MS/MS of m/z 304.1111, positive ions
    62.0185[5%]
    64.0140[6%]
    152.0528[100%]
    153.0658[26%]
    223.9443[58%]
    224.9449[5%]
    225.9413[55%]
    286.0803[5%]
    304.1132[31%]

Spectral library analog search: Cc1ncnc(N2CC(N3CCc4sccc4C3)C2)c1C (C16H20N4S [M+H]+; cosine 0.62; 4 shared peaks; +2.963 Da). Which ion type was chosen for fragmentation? [M+H]+. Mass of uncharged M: 303.1041. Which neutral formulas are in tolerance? C15H17N3O2S (-1.1 ppm), C9H16F3N3O5 (-1.3 ppm), C16H18NO3P (+4.6 ppm); 23 CHNOPSFCl formulas within 5 ppm. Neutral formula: C15H17N3O2S. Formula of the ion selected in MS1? C15H18N3O2S+. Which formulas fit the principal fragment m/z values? 153.0658 C7H9N2O2+; 152.0528 C8H10NS+. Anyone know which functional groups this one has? amide, pyridine, thiazole. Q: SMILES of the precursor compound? CN(Cc1nc2c(s1)CCCC2)C(=O)c1ccc[nH]c1=O. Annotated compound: 2-hydroxy-N-methyl-N-[(4,5,6,7-tetrahydro-1,3-benzothiazol-2-yl)methyl]pyridine-3-carboxamide. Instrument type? Orbitrap ID-X. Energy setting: NCE 15.
